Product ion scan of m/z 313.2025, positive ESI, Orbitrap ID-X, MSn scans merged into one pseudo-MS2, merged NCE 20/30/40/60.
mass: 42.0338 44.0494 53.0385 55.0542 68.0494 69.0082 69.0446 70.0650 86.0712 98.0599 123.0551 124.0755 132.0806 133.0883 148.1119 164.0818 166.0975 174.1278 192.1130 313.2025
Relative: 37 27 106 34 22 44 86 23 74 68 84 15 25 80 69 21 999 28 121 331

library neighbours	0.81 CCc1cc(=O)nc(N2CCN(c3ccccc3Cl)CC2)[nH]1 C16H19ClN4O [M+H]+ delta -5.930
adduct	[M+H]+
neutral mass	312.1950
formula	C18H24N4O
precursor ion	C18H25N4O+
fragments	192.1130 C10H14N3O+; 166.0975 C8H12N3O+; 53.0385 C4H5+
smiles	c1(=O)nc(N2CCN(c3cc(C)ccc3C)CC2)[nH]c(C)c1C
